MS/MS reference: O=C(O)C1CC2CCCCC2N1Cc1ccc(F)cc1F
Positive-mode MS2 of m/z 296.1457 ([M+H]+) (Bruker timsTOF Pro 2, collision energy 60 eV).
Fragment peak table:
Peak: 101.0203, Intensity: 0.10 / Peak: 107.0296, Intensity: 0.08 = C7H4F+ / Peak: 127.0360, Intensity: 1.00 = C7H5F2+
Ion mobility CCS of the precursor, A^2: 161.1
